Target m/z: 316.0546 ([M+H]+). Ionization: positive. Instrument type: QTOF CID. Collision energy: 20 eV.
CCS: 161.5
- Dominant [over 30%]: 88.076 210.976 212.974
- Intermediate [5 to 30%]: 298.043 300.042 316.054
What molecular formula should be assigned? C13H18BrNO3
Which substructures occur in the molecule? amide; alcohol; benzene ring; aryl bromide
Which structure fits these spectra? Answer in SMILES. Cc1cc(C)c(Br)c(C(=O)NC(C)(CO)CO)c1
